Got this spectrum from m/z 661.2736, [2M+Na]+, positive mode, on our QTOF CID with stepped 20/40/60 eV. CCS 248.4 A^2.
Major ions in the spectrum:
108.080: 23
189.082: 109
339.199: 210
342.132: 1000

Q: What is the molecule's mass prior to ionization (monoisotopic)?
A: 319.1420
Q: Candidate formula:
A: C17H21NO5
Q: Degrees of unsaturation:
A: 8
Q: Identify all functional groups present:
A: carboxylic acid; amide; benzene ring; morpholine
Q: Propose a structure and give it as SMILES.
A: O=C(O)CC1COCCN1C(=O)c1cccc(C2CCOC2)c1
